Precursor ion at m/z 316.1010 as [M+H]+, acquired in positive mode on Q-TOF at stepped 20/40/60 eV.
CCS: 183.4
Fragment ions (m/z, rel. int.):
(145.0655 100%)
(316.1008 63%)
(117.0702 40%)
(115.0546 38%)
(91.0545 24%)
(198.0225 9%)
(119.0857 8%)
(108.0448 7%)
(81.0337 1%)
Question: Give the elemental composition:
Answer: C17H17NO3S
Question: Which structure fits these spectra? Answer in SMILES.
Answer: C1Cc2ccc(C(=O)Nc3ccc(S(C)(=O)=O)cc3)cc2C1
